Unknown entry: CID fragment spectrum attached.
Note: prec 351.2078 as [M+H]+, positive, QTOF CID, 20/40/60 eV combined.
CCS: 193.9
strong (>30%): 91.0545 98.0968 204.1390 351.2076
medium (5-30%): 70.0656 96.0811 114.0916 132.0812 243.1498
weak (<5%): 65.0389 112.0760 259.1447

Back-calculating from [M+H]+, 351.2078 - 1.0073 yields a neutral mass of 350.2005 Da.
Exam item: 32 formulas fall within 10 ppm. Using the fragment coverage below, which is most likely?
C19H27FN2O3 -0.1 ppm, 100%
C22H26N2O2 +3.1 ppm, 100%
C17H27ClN6 +5.6 ppm, 96%
C19H30N2O2S -6.5 ppm, 100%
C15H23FN8O +7.5 ppm, 99%
Equal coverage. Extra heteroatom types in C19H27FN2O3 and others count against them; C22H26N2O2 stands (+3.1 ppm, RDBE 11).
Top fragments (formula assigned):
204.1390 C13H18NO+, loss of C9H9NO
132.0812 C9H10N+, loss of C13H17NO2
98.0968 C6H12N+, loss of C16H15NO2
96.0811 C6H10N+, loss of C16H17NO2
91.0545 C7H7+, loss of C15H20N2O2; benzyl/tropylium
Assign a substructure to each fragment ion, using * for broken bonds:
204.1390 *CN1CCC(OCc2ccccc2)CC1
98.0968 *CN1CCC(*)CC1
96.0811 *CN1CCC(*)CC1
91.0545 *Cc1ccccc1
Conclusion: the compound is O=C(CN1CCC(OCc2ccccc2)CC1)N1CCc2ccccc21, formula C22H26N2O2.
